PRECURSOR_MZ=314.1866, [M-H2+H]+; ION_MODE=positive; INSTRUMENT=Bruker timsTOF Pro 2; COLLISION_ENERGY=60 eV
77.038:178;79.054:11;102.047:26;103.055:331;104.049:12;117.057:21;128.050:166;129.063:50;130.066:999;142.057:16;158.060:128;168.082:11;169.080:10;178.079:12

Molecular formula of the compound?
C18H25N3O2
Do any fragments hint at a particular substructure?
77.038 = phenyl
Give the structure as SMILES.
CN(C)C1(CNC(=O)c2cccc3c2ccn3C)CCOCC1
